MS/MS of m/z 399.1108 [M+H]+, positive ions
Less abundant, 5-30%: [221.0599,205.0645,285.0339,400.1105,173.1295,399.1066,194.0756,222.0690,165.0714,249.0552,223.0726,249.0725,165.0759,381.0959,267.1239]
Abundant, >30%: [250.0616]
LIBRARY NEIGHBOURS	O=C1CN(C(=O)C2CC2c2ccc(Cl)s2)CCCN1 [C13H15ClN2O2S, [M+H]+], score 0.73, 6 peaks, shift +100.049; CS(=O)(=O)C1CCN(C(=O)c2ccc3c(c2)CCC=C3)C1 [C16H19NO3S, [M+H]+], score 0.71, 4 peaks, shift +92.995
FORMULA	C21H19ClN2O4
NEUTRAL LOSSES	H2O (water) to 381.0959
SMILES	CN1CCC(NC(=O)c2oc3ccccc3c2COc2ccccc2Cl)C1=O
INSTRUMENT	Bruker timsTOF Pro 2
COLLISION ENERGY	20/40/60 eV combined
CCS	272.6
